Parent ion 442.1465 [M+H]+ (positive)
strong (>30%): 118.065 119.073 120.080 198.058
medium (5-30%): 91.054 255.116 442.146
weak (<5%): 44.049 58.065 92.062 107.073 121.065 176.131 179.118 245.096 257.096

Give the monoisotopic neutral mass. 441.1392. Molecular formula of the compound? C19H27N3O5S2. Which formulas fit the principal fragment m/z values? 198.058 C9H12NO2S+; 120.080 C8H10N+; 119.073 C8H9N+. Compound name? Dofetilide. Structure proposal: CN(CCOc1ccc(NS(C)(=O)=O)cc1)CCc1ccc(NS(C)(=O)=O)cc1. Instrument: Orbitrap ID-X. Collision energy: merged NCE 20/45/60.
